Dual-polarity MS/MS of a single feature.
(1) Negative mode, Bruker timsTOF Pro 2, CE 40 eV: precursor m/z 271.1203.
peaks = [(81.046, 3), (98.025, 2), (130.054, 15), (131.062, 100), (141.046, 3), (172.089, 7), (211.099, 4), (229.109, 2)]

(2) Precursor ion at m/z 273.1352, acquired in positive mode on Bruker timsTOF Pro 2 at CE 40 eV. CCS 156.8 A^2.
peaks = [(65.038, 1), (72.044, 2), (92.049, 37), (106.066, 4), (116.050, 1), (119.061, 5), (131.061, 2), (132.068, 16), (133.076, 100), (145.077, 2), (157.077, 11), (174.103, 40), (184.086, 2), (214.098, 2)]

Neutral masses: 272.1276 from 271.1203 as [M-H]-; 272.1279 from 273.1352 as [M+H]+.
- Neutral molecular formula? C14H16N4O2
- Peak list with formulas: from the [M+H]+ precursor, 174.103 C10H12N3+; 157.077 C10H9N2+; 133.076 C8H9N2+; 132.068 C8H8N2+; 92.049 C6H6N+
- Elucidated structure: CC(=O)NCC(=O)Nc1ccccc1-n1nccc1C
